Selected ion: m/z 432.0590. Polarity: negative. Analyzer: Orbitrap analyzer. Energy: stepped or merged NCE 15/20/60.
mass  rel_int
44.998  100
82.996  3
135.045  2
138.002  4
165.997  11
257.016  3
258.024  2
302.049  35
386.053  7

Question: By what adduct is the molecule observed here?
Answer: [M+HCOO]-
Question: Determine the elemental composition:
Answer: C19H17NO4S2
Question: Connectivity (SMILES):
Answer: O=C(NCC(O)(c1ccsc1)c1cccs1)c1cccc2c1OCCO2
